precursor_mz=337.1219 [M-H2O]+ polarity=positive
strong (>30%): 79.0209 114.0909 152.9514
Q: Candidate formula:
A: C19H18FN3O3
Q: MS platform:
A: Orbitrap ID-X
Q: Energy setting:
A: NCE 60%
